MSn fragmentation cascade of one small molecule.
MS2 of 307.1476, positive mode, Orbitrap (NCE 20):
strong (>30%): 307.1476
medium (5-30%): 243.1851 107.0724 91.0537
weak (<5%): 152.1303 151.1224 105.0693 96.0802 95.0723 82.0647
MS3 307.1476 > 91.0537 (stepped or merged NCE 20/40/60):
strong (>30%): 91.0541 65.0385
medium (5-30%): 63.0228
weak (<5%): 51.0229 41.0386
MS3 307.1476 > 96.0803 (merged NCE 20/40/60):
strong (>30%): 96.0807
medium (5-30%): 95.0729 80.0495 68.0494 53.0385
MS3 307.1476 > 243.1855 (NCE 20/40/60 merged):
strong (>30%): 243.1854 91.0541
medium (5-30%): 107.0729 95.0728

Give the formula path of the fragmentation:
C16H23N2O2S+ -(C9H16N2O2S)-> C7H7+
C16H23N2O2S+ -(C10H13NO2S)-> C6H10N+
{"adduct": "[M+H-H2O]+", "formula": "C16H24N2O3S", "smiles": "O=S(=O)(Cc1ccccc1)N1CCN(CC(O)C2CC2)CC1"}
